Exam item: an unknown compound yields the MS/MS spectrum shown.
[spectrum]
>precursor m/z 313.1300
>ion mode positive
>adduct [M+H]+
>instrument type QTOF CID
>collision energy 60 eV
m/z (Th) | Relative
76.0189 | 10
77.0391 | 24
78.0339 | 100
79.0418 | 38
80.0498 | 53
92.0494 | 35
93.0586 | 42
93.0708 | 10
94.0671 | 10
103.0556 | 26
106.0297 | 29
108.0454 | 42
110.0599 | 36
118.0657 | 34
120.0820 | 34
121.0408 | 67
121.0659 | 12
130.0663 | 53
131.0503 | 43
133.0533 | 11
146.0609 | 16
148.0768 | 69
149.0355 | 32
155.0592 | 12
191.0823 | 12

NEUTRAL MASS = 312.1222
PRECURSOR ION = C16H17N4O3+
FRAGMENTS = 148.0768 C9H10NO+; 131.0503 C9H7O+; 130.0663 C9H8N+; 121.0408 C6H5N2O+; 108.0454 C6H6NO+; 93.0586 C6H7N+; 80.0498 C5H6N+; 78.0339 C5H4N+
FORMULA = C16H16N4O3
RDBE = 11
GROUPS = amide, pyridine
SMILES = c1ccc(C2OCCC2NC(=O)c2ccc(C(N)=O)nc2)cn1
NAME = N5-[(2R,3S)-2-(pyridin-3-yl)oxolan-3-yl]pyridine-2,5-dicarboxamide
